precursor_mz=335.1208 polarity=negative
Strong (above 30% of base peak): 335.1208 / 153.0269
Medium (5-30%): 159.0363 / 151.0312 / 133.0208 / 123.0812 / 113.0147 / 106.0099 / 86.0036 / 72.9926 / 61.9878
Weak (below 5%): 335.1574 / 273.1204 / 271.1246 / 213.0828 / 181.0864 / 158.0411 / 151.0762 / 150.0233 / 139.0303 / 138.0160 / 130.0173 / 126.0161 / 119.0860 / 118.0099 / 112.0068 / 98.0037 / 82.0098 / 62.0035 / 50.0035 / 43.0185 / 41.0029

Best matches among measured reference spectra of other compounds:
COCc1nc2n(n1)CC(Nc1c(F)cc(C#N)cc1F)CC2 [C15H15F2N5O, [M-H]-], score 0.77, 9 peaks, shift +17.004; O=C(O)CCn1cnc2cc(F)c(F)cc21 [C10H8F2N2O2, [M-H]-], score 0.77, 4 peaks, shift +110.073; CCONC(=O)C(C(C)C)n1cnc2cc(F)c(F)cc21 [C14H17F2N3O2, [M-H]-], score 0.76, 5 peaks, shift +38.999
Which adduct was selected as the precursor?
[M-H]-
Identify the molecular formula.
C17H18F2N2O3
Count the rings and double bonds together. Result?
9
Functional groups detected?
carboxylic acid; aniline nitrogen; nitrile; benzene ring; piperidine; aryl fluoride
Please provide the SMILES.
N#Cc1cc(F)c(N2CCC(C3CCC(C(=O)O)O3)CC2)c(F)c1
Instrument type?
Orbitrap ID-X, MSn scans merged into one pseudo-MS2
Collision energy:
merged NCE 20/40/45/60
